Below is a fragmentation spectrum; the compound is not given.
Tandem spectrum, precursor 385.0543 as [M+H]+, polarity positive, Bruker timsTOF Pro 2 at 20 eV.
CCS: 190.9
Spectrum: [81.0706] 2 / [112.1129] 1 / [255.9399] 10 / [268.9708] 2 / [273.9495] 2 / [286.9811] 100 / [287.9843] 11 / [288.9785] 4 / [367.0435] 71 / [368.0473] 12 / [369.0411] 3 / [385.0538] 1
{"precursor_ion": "C17H19Cl2N2O2S+", "neutral_losses": "H2O (water) to 367.0435", "formula": "C17H18Cl2N2O2S", "smiles": "CN(CC1(O)CCCC1)C(=O)c1csc(-c2ccc(Cl)c(Cl)c2)n1"}
